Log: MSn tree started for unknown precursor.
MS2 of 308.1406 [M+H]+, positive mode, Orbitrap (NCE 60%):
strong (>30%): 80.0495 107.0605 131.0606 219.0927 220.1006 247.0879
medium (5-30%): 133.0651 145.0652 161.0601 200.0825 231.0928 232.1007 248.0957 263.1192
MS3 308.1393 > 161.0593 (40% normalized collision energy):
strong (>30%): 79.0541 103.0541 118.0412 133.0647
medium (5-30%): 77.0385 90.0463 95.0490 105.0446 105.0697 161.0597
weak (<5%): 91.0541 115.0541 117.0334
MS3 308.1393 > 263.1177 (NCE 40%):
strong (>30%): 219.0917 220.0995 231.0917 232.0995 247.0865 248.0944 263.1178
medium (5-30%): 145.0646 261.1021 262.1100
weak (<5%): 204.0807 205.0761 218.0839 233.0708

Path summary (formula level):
C18H18N3O2+ -(CH3NO)-> C17H15N2O+
Formula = C18H17N3O2
Class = Organoheterocyclic compounds / Benzodiazepines
Smiles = c1(OC)ccc(C2Nc3ccccc3NC3=C2C(=O)NC3)cc1
